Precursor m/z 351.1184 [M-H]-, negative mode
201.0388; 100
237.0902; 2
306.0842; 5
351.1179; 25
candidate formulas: C15H15F3N6O (-0.8 ppm), C16H20N2O7 (-3.9 ppm), C13H22F5O3P (+8.5 ppm), C11H21ClF4N4O2 (-9.2 ppm); 88 CHNOPSFCl formulas within 10 ppm
formula: C15H15F3N6O
fragments: 201.0388 C7H4F3N4-
smiles: n1c(C(F)(F)F)nc2nc(C)cc(N(CCO)Cc3cccnc3)n12
name: 2-{[5-methyl-2-(trifluoromethyl)-[1,2,4]triazolo[1,5-a]pyrimidin-7-yl][(pyridin-3-yl)methyl]amino}ethan-1-ol
instrument: Bruker timsTOF Pro 2
collision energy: 20 eV
ccs: 186.6
